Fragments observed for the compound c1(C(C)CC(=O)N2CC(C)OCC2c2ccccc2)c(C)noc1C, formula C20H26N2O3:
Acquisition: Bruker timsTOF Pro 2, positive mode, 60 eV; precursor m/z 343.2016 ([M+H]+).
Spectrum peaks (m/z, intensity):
82.065 999
124.076 242
103.054 200
77.039 118
91.054 80
79.055 60
105.070 49
80.049 41
67.042 39
96.081 34
81.058 27
128.062 25
